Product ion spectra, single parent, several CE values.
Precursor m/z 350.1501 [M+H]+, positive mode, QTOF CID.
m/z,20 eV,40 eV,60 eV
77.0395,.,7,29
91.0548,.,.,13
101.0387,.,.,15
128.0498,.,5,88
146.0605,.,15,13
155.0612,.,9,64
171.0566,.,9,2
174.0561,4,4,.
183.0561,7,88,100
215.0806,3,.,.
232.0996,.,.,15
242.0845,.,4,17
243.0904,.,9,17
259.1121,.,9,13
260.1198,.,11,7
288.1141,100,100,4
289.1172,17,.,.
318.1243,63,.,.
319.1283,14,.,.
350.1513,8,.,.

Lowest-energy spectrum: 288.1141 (C18H14N3O+) on top. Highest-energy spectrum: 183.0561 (C11H7N2O+) on top.
- List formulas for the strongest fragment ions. 318.1243 C19H16N3O2+, 288.1141 C18H14N3O+, 260.1198 C17H14N3+, 183.0561 C11H7N2O+, 155.0612 C10H7N2+, 146.0605 C9H8NO+, 128.0498 C9H6N+, 101.0387 C8H5+
- Molecular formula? C20H19N3O3
- Write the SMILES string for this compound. COCc1c(C(=O)Nc2ccc3c(c2)COC3)cnn1-c1ccccc1
